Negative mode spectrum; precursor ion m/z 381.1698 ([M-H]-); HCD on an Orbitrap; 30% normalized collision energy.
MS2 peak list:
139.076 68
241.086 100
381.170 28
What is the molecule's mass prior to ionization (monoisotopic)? 382.1780. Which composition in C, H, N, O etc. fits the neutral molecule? C23H26O5. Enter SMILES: CC1(C)CC(=O)C2=C(C1)OC1=C(C(=O)CC(C)(C)C1)C2c1ccc(O)cc1O.
